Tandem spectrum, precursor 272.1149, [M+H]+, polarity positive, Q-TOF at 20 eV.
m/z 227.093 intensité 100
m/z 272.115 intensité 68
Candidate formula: C13H13N5O2
Annotated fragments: 227.093 C12H11N4O+
Characteristic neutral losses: CH3NO (formamide (or NH3 + CO)) to 227.093
Give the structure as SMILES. NC(=O)C(=O)Nc1ccc(-c2nc(C3CC3)n[nH]2)cc1
